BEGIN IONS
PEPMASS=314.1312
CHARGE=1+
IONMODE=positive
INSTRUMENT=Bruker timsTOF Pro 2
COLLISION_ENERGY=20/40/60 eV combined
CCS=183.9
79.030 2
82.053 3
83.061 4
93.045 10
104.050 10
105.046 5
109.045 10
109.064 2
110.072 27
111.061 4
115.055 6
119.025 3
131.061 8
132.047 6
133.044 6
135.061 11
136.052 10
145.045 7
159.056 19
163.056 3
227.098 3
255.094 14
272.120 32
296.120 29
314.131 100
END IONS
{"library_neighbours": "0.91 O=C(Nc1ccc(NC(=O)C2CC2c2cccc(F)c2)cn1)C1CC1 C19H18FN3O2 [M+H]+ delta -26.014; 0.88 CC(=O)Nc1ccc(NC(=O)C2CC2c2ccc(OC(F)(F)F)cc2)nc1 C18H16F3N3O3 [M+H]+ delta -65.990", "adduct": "[M+H]+", "formula": "C17H16FN3O2", "rdbe": "11", "smiles": "CC(=O)Nc1ccc(NC(=O)C2CC2c2ccc(F)cc2)nc1"}
